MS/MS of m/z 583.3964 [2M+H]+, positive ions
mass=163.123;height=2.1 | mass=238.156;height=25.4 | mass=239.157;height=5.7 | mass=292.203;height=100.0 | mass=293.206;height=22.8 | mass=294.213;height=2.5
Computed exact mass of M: 291.1947. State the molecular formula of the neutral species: C16H25N3O2. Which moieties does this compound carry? amide; piperidine; pyrazole. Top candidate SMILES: Cc1n[nH]c(C)c1CC(=O)N1CCCC(OCC2CC2)C1. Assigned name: 1-[3-(cyclopropylmethoxy)piperidin-1-yl]-2-(3,5-dimethyl-1H-pyrazol-4-yl)ethan-1-one. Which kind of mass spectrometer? Bruker timsTOF Pro 2. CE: 40 eV. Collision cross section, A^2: 248.5.
